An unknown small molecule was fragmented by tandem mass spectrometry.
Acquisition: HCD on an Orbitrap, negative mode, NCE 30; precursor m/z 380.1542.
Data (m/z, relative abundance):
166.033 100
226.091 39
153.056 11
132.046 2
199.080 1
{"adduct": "[M-H]-", "neutral_mass": "381.1610", "precursor_ion": "C19H26NO5S-", "fragments": "226.091 C11H16NO2S-, 166.033 C8H8NOS-, 153.056 C8H9O3-", "formula": "C19H27NO5S", "rdbe": "7", "groups": "carboxylic acid; ester; amide; thiophene", "smiles": "CCc1c(C)sc(NC(=O)C2CCCCC2C(=O)O)c1C(=O)OC(C)C"}
